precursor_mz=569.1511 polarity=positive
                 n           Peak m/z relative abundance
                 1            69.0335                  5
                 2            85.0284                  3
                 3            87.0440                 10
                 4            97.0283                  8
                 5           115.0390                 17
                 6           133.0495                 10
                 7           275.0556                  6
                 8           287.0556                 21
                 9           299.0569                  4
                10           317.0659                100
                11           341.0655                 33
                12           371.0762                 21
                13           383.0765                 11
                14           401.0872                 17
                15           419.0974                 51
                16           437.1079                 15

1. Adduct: [M+H]+
2. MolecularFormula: C25H28O15
3. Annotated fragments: 419.0974 C20H19O10+, 371.0762 C19H15O8+, 341.0655 C18H13O7+, 317.0659 C16H13O7+, 287.0556 C15H11O6+
4. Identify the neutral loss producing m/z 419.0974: C5H10O5
5. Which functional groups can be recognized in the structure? phenol; alcohol; methoxy; benzene ring
6. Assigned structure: COc1cc2c(=O)c3c(O)c(C4OC(COC5OCC(O)(CO)C5O)C(O)C(O)C4O)c(O)cc3oc2cc1O
7. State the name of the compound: Polygalaxanthone III
8. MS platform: Orbitrap ID-X
9. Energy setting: NCE 20
